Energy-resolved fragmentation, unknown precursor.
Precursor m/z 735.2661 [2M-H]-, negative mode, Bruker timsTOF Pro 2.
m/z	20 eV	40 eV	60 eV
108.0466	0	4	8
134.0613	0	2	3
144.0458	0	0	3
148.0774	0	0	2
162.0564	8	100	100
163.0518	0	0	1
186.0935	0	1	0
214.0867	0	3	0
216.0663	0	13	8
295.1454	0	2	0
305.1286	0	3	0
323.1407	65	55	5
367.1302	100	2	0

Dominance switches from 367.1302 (C20H19N2O5-) to 162.0564 (C9H8NO2-) across the collision energy range.
Formula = C20H20N2O5
Smiles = C(CN1C(=O)C(C)Oc2ccccc21)C(=O)NC(C(=O)O)c1ccccc1
Name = (2R)-2-[3-(2-methyl-3-oxo-3,4-dihydro-2H-1,4-benzoxazin-4-yl)propanamido]-2-phenylacetic acid
